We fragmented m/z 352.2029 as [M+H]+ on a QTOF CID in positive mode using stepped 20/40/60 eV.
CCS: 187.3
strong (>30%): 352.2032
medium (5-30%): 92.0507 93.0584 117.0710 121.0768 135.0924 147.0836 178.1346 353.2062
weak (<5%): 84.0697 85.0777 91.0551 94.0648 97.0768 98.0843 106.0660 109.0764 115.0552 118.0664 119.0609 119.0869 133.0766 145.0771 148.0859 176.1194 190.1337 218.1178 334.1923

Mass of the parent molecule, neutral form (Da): 351.1947. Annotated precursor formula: C21H26N3O2+. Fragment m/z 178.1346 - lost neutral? C11H10O2. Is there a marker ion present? 91.0551 = benzyl/tropylium. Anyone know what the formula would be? C21H25N3O2. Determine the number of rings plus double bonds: 11. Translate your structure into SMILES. O=C(COc1ccc2c(c1)CCC2)N1CCN(Cc2ccccn2)CC1.
